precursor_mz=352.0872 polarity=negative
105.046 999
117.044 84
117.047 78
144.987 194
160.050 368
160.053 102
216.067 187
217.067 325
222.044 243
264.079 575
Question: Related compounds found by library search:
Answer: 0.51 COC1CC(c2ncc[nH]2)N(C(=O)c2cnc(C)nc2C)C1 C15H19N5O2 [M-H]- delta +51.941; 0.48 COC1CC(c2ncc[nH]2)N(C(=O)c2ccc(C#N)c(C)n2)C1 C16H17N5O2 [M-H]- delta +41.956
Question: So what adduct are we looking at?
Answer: [M-H]-
Question: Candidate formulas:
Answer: C16H17ClFN3O3 (+0.6 ppm), C15H9F2N9 (-1.2 ppm), C15H22Cl2FNO3 (-4.5 ppm), C13H17F2NO8 (+6.4 ppm), C12H23Cl2F2NO4 (-7.8 ppm); 94 CHNOPSFCl formulas within 10 ppm
Question: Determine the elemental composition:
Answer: C16H17ClFN3O3
Question: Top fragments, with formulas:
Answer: 216.067 C12H10NO3-; 160.050 C8H6N3O-; 144.987 C6H3ClFO-; 117.044 C7H5N2-; 105.046 C6H5N2-
Question: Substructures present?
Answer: amide; methoxy; benzene ring; pyrrolidine; imidazole; aryl fluoride; aryl chloride
Question: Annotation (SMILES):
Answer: COc1cc(Cl)c(F)c(C(=O)N2CC(OC)CC2c2ncc[nH]2)c1
Question: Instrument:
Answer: Bruker timsTOF Pro 2
Question: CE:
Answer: 40 eV
Question: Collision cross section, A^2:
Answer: 176.0
